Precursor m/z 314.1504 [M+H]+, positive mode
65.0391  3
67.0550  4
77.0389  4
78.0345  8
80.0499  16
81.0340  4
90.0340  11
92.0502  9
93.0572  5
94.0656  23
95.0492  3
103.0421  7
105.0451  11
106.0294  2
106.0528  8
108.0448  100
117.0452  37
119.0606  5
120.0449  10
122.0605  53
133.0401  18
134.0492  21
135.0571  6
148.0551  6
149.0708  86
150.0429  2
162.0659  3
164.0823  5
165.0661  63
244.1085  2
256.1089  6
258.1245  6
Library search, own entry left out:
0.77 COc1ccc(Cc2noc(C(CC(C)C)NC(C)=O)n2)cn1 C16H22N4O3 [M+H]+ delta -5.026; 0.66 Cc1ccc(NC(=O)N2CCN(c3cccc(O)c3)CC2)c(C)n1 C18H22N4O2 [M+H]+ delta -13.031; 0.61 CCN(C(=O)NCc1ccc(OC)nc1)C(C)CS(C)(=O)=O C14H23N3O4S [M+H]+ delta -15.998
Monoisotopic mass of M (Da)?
313.1426
Formula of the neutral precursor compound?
C17H19N3O3
Functional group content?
methoxy, pyridine
Please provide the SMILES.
COc1ccc(Cc2noc(C34CC3COC43CCC3)n2)cn1
Which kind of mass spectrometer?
Bruker timsTOF Pro 2
Collision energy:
60 eV
CCS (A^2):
181.3
